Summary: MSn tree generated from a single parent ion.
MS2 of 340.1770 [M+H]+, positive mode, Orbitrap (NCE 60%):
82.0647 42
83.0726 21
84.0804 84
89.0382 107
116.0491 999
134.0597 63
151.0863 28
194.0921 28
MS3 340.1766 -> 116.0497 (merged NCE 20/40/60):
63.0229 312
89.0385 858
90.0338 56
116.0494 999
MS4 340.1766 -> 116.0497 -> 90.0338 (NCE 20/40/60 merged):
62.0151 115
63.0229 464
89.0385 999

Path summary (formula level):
C18H22N5O2+ -(C10H16N4O2)-> C8H6N+ -(C2H2)-> C6H4N+
What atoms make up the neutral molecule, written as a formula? C18H21N5O2
Any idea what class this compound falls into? Benzene and substituted derivatives / Benzonitriles
Structure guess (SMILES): n1(C)c(=O)cc(N2CCCC(N)C2)n(Cc2ccccc2C#N)c1=O
Substance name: Alogliptin
